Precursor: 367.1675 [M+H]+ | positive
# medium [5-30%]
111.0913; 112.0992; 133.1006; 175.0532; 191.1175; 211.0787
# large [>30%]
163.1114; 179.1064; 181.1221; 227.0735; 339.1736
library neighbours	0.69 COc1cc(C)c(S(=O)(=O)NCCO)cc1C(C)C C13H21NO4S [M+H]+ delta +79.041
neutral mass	366.1613
formula	C18H26N2O4S
smiles	COc1cc(C)c(S(=O)(=O)N2CCN(C3CC3)C(=O)C2)cc1C(C)C
instrument	Orbitrap ID-X
collision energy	NCE 30
